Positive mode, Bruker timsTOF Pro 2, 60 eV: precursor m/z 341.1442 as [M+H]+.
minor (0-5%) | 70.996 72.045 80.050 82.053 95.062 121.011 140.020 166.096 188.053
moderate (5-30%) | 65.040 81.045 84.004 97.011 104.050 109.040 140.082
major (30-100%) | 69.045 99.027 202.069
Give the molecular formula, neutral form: C18H20N4OS. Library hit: 2-(1H-imidazol-1-yl)-N-methyl-N-[1-(4-methyl-2-phenyl-1,3-thiazol-5-yl)ethyl]acetamide. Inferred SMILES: Cc1nc(-c2ccccc2)sc1C(C)N(C)C(=O)Cn1ccnc1.
